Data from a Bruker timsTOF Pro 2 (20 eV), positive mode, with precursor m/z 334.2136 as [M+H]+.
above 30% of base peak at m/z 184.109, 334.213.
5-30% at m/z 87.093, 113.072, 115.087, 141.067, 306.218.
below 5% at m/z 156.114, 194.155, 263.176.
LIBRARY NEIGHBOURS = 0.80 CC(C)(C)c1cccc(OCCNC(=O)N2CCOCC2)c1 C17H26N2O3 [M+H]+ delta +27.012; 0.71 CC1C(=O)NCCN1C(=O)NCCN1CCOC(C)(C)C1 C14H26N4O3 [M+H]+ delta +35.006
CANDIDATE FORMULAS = C18H27N3O3 (+3.2 ppm), C16H29F2N3S (+3.9 ppm), C16H24FN7 (-4.2 ppm); 18 CHNOPSFCl formulas within 10 ppm
FORMULA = C18H27N3O3
FRAGMENTS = 306.218 C17H28N3O2+, 263.176 C15H23N2O2+, 184.109 C8H14N3O2+, 141.067 C6H9N2O2+, 115.087 C5H11N2O+, 113.072 C5H9N2O+, 87.093 C4H11N2+
GROUPS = lactam, urea, benzene ring, piperazine
SMILES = CC1C(=O)NCCN1C(=O)NCCOc1cccc(C(C)(C)C)c1
